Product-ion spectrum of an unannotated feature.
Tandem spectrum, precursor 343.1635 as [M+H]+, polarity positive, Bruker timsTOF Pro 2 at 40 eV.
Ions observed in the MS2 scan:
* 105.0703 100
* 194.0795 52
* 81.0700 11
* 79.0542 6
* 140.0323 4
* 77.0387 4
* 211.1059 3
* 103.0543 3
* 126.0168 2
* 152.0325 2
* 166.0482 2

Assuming [M+H]+, subtracting the adduct gives 343.1635 - 1.0073 = 342.1562 Da for the neutral.
The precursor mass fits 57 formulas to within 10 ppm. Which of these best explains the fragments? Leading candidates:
C17H21F3N2O2 +2.1 ppm, 100%
C15H18N8O2 +2.8 ppm, 100%
C19H22N2O4 -5.1 ppm, 100%
C14H22N4O6 +6.7 ppm, 100%
In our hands C17H21F3N2O2 and C15H18N8O2 covered the product ions equally; we went with C17H21F3N2O2 (+2.1 ppm, RDBE 7).
Fragment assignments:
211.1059 C8H14F3N2O+, loss of C9H8O
194.0795 C8H11F3NO+, loss of C9H11NO
140.0323 C4H5F3NO+, loss of C13H17NO
105.0703 C8H9+, loss of C9H13F3N2O2
81.0700 C6H9+, loss of C11H13F3N2O2
79.0542 C6H7+, loss of C11H15F3N2O2
77.0387 C6H5+, loss of C11H17F3N2O2; phenyl
Q: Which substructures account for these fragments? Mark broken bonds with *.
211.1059 *NCC1CCN(C(=O)C(F)(F)F)CC1
194.0795 *CC1CCN(C(=O)C(F)(F)F)CC1
105.0703 *Cc1ccc(C)cc1
79.0542 *c1ccc(*)cc1
We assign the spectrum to 2-(4-methylphenyl)-N-{[1-(2,2,2-trifluoroacetyl)piperidin-4-yl]methyl}acetamide, formula C17H21F3N2O2, SMILES Cc1ccc(CC(=O)NCC2CCN(C(=O)C(F)(F)F)CC2)cc1.
